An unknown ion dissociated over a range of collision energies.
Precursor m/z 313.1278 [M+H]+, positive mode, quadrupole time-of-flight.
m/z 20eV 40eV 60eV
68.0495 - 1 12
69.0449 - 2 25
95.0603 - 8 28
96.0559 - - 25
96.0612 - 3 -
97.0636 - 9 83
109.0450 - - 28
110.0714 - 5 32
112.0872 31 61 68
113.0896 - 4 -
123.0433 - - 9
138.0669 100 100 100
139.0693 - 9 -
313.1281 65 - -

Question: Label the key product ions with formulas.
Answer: 138.0669 C6H8N3O+, 112.0872 C5H10N3+, 110.0714 C5H8N3+, 96.0559 C4H6N3+, 95.0603 C5H7N2+
Question: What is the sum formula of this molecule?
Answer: C14H15F3N4O
Question: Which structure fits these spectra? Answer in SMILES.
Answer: N(C(=O)Nc1cc(C)nn1C)C(c1ccccc1)C(F)(F)F
